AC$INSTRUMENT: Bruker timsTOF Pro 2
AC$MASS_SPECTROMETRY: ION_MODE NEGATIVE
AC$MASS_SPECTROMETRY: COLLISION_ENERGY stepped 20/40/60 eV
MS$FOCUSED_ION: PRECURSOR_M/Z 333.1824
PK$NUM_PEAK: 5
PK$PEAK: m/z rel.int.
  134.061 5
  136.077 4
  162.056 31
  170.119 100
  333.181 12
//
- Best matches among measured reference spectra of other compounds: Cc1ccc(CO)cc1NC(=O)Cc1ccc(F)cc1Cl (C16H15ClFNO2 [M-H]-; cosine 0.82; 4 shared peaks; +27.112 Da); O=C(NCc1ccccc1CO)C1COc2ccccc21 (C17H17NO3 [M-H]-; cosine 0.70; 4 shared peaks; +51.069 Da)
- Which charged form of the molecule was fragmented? [M-H]-
- Formula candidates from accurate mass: C18H26N2O4 (+1.3 ppm), C17H31ClO4 (-4.2 ppm), C12H27N6O3P (+4.3 ppm), C16H23FN6O (-6.2 ppm); 28 CHNOPSFCl formulas within 10 ppm
- Elemental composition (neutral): C18H26N2O4
- Which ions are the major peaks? 170.119 C9H16NO2-, 162.056 C9H8NO2-, 134.061 C8H8NO-
- Any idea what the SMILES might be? Cc1cc(C)c(CC(=O)NC(C(=O)O)C2CCCCCC2)c(=O)[nH]1
